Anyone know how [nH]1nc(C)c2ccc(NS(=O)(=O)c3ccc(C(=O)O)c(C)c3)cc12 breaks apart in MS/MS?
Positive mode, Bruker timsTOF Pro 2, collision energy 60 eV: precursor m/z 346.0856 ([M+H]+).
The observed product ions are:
strong (>30%): 147.0797 146.0723 120.0696 119.0613 105.0458 79.0430
medium (5-30%): 221.0961 132.0571 118.0659 107.0612 106.0535 93.0580 80.0511 78.0351
weak (<5%): 220.0875 195.0923 192.0800 167.0725 92.0505 91.0547
CCS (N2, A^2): 188.2
